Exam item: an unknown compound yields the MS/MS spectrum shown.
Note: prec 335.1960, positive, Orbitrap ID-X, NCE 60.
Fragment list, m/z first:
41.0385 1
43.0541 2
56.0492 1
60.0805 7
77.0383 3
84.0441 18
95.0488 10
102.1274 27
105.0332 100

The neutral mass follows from [M+H]+ as 335.1960 - 1.0073 = 334.1887 Da.
Q: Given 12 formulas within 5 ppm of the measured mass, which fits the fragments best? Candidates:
C12H27N6O3P +1.5 ppm, 41%
C18H26N2O4 -1.6 ppm, 100%
C11H23FN8O3 +3.0 ppm, 41%
C11H26N8O2S -3.6 ppm, 41%
We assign C18H26N2O4, which fits the MS/MS peaks best (-1.6 ppm; RDBE = 7).
Assigned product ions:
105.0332 C7H5O+, loss of C11H22N2O3; benzoyl
102.1274 C6H16N+, loss of C12H11NO4
95.0488 C6H7O+, loss of C12H20N2O3
84.0441 C4H6NO+, loss of C14H21NO3
77.0383 C6H5+, loss of C12H22N2O4; phenyl
60.0805 C3H10N+, loss of C15H17NO4
Putative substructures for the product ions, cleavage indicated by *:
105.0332 *C(=O)c1ccccc1
102.1274 *N(CCC)CCC
77.0383 *c1ccccc1
What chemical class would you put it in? Organic acids and derivatives > Carboxylic acids and derivatives > Amino acids, peptides, and analogues
The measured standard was proglumide (C18H26N2O4), SMILES CCCN(CCC)C(=O)C(CCC(=O)O)NC(=O)c1ccccc1.
